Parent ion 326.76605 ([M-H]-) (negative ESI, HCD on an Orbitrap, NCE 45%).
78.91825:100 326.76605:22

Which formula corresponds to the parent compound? C6H3Br3O. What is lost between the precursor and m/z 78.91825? C6H2Br2O. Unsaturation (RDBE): 4. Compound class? Benzenoids / Phenols. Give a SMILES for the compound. Oc1c(Br)cc(Br)cc1Br. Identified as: 2,4,6-tribromophenol.
